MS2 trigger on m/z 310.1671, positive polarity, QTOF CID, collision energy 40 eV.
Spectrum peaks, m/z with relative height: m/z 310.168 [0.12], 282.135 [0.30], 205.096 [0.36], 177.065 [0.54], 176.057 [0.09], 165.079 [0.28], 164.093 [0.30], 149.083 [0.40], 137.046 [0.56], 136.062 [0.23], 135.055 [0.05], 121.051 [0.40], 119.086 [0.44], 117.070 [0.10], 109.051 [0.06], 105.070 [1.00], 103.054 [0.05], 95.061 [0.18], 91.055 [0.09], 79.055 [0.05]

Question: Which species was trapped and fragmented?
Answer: [M+H]+
Question: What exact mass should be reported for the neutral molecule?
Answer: 309.1590
Question: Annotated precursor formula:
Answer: C17H20N5O+
Question: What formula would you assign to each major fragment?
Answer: 177.065 C7H7N5O+; 119.086 C9H11+; 105.070 C8H9+
Question: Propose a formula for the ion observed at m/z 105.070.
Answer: C8H9+
Question: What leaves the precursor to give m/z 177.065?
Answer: C10H13
Question: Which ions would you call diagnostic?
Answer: 91.055 = benzyl/tropylium
Question: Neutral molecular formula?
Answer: C17H19N5O
Question: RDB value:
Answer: 11
Question: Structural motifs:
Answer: aniline nitrogen; benzene ring
Question: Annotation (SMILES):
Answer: CCNc1cnc(-c2noc(CCc3ccccc3C)n2)cn1
